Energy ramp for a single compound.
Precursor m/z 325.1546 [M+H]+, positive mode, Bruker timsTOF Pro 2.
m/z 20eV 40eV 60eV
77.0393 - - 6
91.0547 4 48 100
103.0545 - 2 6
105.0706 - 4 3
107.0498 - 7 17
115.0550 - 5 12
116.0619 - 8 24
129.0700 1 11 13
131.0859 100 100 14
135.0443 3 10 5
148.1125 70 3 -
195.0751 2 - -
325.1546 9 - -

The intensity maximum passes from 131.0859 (C10H11+) at low energy to 91.0547 (C7H7+) at high energy.
{"fragments": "148.1125 C10H14N+, 131.0859 C10H11+, 129.0700 C10H9+, 116.0619 C9H8+, 115.0550 C9H7+, 107.0498 C7H7O+, 91.0547 C7H7+", "formula": "C19H20N2O3", "smiles": "c1ccc(C2CC2CNC(=O)NCc2ccc(C(=O)O)cc2)cc1"}
